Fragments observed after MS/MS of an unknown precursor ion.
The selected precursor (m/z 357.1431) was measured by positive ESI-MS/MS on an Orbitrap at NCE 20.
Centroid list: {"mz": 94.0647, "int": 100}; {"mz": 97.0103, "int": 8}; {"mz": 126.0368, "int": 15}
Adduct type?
[M+H]+
Neutral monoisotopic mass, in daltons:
356.1359
Which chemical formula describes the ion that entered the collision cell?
C20H22FN2OS+
Propose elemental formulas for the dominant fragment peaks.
126.0368 C6H8NS+; 97.0103 C5H5S+; 94.0647 C6H8N+
Annotate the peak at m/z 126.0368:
C6H8NS+
Loss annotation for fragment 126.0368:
C14H14FNO
Elemental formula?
C20H21FN2OS
Note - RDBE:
11
Structural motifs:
amide, benzene ring, thiophene, aryl fluoride
Structure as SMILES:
Cn1cccc1CN(Cc1cccs1)C(=O)CCc1ccccc1F
